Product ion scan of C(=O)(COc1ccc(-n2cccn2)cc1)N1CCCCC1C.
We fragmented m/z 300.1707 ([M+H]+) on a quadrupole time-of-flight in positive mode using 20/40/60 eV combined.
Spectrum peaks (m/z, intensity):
Big peaks [>30%]: 84.081 [C5H10N+]; 126.092 [C7H12NO+]; 201.066 [C11H9N2O2+]; 300.171 [C17H22N3O2+]
Mid-size peaks [5-30%]: 98.097 [C6H12N+]; 100.112 [C6H14N+]; 112.112 [C7H14N+]; 131.060 [C8H7N2+]; 141.115 [C8H15NO+]; 145.076 [C9H9N2+]; 160.063 [C9H8N2O+]; 173.071 [C10H9N2O+]
CCS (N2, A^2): 179.7
